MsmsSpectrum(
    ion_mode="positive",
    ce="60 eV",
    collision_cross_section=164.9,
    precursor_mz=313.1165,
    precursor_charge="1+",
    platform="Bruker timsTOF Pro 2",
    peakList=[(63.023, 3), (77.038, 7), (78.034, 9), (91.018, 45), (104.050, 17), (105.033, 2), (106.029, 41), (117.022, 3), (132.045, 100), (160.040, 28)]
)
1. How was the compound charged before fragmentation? [M+H]+
2. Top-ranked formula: C15H15F3N2O2
3. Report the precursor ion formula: C15H16F3N2O2+
4. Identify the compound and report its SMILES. Cc1nc2c(C(=O)N(CC(F)(F)F)C3CCC3)cccc2o1
